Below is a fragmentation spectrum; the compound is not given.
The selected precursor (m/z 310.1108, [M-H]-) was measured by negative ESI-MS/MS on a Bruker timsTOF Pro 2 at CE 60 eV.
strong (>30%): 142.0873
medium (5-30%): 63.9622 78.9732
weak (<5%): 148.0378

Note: [M-H]- assumed; M = 310.1108 + 1.0073 = 311.1181 Da.
Tolerance 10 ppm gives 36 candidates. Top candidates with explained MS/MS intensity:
C9H22N5O3PS -0.1 ppm, 100%
C10H22ClN5O2S -0.6 ppm, 100%
C15H21NO4S -3.4 ppm, 97%
C11H17N7O2S +5.2 ppm, 100%
C10H21N3O6S +9.5 ppm, 100%
Explained-intensity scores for C15H21NO4S and C11H17N7O2S are indistinguishable; the molecular formula is C15H21NO4S (-3.4 ppm, RDBE 6).
Main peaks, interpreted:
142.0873 C7H12NO2-, loss of C8H8O2S
78.9732 HNO2S-, loss of C15H19O2
63.9622 O2S-, loss of C15H20NO2
Assigned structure Cc1cccc(CS(=O)(=O)NC2CCC(C(=O)O)CC2)c1; molecular formula C15H21NO4S.
